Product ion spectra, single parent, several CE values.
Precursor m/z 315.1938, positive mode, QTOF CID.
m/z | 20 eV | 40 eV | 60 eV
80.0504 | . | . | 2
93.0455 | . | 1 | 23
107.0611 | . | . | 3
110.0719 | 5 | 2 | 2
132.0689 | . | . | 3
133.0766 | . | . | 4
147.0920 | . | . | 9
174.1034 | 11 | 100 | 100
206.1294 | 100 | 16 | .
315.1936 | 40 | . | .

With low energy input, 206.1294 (C11H16N3O+) is the prominent product ion; with high energy input, 174.1034 (C10H12N3+) is.
Adduct	[M+H]+
Formula	C16H22N6O
Smiles	COC1CC(c2nnc3n2CCC3)N(c2ncc(C)c(C)n2)C1
Name	2-[(2S,4R)-4-methoxy-2-{5H,6H,7H-pyrrolo[2,1-c][1,2,4]triazol-3-yl}pyrrolidin-1-yl]-4,5-dimethylpyrimidine
